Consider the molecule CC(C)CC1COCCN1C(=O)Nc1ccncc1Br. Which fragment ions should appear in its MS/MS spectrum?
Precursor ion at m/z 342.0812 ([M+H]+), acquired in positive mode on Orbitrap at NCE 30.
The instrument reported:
**Tall, >30%** 198.950 144.138
**Medium, 5-30%** 83.085 114.055 55.054 88.039
**Short, <5%** 173.955 342.083 44.049
